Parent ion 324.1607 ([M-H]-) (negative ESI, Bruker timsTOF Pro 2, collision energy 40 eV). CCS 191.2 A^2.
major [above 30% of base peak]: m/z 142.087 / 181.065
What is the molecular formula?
C20H23NO3
Interpreted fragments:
181.065 C13H9O-, 142.087 C7H12NO2-
Suggested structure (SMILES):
O=C(O)CC1CCCN(C(=O)CCc2cccc3ccccc23)C1
